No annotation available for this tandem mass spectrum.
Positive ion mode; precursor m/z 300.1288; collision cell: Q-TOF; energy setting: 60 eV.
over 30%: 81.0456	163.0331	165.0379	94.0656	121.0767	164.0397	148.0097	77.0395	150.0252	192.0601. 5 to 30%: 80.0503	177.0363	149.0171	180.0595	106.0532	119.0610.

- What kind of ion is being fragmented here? [M+H]+
- Mass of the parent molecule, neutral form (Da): 299.1205
- Give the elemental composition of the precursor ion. C15H18N5S+
- Formula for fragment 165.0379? C7H7N3S+
- Deduce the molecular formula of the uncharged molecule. C15H17N5S
- From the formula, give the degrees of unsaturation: 10
- Resolved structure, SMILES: CCc1cc2c(N3CCCC3c3ccn[nH]3)ncnc2s1
